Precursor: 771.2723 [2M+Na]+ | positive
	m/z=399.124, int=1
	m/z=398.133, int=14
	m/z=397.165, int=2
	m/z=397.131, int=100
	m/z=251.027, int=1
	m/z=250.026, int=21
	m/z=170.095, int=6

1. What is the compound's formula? C18H22N4O3S
2. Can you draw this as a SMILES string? CN(C(=O)Nc1ccc(S(=O)(=O)N(C)C)cn1)C1CCc2ccccc21
3. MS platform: Bruker timsTOF Pro 2
4. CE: 60 eV
5. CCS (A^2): 268.7
